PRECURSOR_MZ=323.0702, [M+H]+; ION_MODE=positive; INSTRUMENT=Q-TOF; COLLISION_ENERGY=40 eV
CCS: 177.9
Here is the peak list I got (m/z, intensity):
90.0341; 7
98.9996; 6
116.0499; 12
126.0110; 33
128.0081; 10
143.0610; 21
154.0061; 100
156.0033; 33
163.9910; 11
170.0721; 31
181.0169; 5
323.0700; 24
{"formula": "C17H11ClN4O", "smiles": "Clc1ccc2c(Oc3ccc(-n4cccn4)cc3)ncnc2c1"}
